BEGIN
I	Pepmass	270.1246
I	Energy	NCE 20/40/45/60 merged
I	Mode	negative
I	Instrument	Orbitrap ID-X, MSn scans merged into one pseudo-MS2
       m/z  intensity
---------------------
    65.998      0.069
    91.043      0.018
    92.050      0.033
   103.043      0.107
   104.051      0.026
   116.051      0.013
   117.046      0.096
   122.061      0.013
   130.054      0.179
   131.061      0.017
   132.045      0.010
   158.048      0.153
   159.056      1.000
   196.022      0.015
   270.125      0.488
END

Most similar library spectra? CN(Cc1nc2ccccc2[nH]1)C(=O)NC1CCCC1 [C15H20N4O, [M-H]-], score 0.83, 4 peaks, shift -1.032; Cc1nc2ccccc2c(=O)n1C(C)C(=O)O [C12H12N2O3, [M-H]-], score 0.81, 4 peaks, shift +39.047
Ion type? [M-H]-
Neutral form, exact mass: 271.1321
Assigned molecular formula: C15H17N3O2
Which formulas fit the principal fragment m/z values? 159.056 C9H7N2O-, 158.048 C9H6N2O-, 130.054 C8H6N2-, 103.043 C7H5N-, 92.050 C6H6N-, 65.998 C3NO-
What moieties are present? amide; secondary amine; benzene ring; pyrrolidine
Top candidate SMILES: O=C(CC1CCNC1)Nc1cccc(-c2cnco2)c1
